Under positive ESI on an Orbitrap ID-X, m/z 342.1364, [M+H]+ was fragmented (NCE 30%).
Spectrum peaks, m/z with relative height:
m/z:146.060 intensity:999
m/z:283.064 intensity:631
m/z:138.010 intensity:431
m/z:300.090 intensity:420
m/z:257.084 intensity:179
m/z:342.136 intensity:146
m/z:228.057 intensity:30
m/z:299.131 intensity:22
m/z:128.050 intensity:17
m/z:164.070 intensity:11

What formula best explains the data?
C19H20ClN3O
Deduced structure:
CC(C)NC(=O)N1CC(c2ccccc2)C(c2ccc(Cl)cc2)=N1
Can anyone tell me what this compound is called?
3-(4-chlorophenyl)-N-isopropyl-4-phenyl-4,5-dihydro-1H-pyrazole-1-carboxamide
